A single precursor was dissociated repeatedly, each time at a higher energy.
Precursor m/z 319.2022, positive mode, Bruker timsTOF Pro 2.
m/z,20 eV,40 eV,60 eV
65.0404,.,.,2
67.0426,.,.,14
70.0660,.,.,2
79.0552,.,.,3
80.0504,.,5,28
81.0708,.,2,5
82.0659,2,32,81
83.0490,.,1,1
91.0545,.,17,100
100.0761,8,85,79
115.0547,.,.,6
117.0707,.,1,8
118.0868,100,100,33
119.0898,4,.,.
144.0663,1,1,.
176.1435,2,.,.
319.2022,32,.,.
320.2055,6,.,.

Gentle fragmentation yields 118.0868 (C5H12NO2+) as the main ion, while stronger fragmentation makes 91.0545 (C7H7+) the main ion.
Which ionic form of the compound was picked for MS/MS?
[M+H]+
Peak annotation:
118.0868 C5H12NO2+; 100.0761 C5H10NO+; 91.0545 C7H7+; 82.0659 C5H8N+; 80.0504 C5H6N+; 67.0426 C4H5N+
Formula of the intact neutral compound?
C18H26N2O3
SMILES:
c1ccccc1C1CCCC(NC(=O)N2CC(O)CC2CO)C1
Which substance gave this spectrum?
(2S,4S)-4-hydroxy-2-(hydroxymethyl)-N-(3-phenylcyclohexyl)pyrrolidine-1-carboxamide
